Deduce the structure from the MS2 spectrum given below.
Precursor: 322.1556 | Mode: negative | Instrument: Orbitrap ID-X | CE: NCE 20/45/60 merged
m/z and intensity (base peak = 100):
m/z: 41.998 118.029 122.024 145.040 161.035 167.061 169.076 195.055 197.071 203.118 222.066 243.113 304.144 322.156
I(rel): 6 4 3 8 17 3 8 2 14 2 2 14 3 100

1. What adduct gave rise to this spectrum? [M-H]-
2. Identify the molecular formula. C19H21N3O2
3. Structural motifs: amide; benzene ring; pyridine
4. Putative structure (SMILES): O=C(Nc1ccccc1C(=O)NC1CCCCC1)c1ccncc1
